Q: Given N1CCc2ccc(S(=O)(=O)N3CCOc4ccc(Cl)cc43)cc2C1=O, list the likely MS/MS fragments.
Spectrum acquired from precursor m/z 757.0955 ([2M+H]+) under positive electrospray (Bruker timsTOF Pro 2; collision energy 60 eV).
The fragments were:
tall (>30%)	168.022 [C8H7ClNO+]
medium (5-30%)	212.038 [C9H10NO3S+] / 147.069 / 140.027 [C7H7ClN+]
short (<5%)	133.053
